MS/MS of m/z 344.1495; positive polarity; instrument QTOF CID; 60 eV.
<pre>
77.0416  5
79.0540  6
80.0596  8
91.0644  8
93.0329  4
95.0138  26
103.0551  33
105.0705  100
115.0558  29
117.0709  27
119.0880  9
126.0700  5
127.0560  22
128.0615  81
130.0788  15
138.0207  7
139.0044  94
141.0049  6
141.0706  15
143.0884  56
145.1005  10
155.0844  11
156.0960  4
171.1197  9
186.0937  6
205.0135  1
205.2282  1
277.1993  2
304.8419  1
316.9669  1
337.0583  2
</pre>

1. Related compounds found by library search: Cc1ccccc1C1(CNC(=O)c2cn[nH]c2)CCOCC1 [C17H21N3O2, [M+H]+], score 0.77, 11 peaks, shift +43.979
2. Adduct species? [M+H]+
3. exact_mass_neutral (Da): 343.1420
4. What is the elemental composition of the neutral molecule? C19H21NO5
5. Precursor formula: C19H22NO5+
6. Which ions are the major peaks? 143.0884 C11H11+, 139.0044 C6H3O4+, 115.0558 C9H7+, 105.0705 C8H9+, 103.0551 C8H7+
7. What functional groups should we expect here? carboxylic acid, amide, benzene ring, furan
8. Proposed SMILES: Cc1ccccc1C1(CNC(=O)c2ccc(C(=O)O)o2)CCOCC1
